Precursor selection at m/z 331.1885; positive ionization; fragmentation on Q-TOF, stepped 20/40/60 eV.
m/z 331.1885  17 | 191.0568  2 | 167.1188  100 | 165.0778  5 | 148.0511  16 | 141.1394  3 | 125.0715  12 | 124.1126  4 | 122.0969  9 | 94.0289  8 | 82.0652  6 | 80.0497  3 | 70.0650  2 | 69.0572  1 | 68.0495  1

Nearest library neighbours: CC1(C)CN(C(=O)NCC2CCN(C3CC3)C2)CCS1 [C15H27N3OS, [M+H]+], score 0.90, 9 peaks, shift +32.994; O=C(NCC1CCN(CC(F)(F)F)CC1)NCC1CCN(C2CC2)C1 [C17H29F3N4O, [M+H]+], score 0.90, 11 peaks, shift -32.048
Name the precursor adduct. [M+H]+
Neutral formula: C16H22N6O2
Which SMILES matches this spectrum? O=C(NCc1nc(-c2ccco2)n[nH]1)NCC1CCN(C2CC2)C1
